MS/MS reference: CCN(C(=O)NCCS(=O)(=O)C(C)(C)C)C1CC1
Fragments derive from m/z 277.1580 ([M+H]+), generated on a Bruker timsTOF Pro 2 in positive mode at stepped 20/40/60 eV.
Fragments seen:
<peaks>
86.0968; 1000 = C5H12N+
112.0764; 259 = C6H10NO+
221.0962; 179 = C8H17N2O3S+
277.1580; 98 = C12H25N2O3S+
84.0445; 74 = C4H6NO+
136.0071; 60 = C3H6NO3S+
130.0868; 51
203.0849; 31 = C8H15N2O2S+
92.0170; 21 = C2H6NOS+
</peaks>
CCS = 161.5
